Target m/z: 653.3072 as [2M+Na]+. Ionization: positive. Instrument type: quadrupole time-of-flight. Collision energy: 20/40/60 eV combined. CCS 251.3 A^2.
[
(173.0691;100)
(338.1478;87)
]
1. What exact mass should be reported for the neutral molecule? 315.1583
2. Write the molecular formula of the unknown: C17H21N3O3
3. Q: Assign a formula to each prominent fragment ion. 338.1478 C17H21N3NaO3+, 173.0691 C8H10N2NaO+
4. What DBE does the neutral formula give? 9
5. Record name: methyl 3-({[5-(dimethylcarbamoyl)-1H-pyrrol-2-yl]methyl}amino)-4-methylbenzoate
6. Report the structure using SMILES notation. COC(=O)c1ccc(C)c(NCc2ccc(C(=O)N(C)C)[nH]2)c1
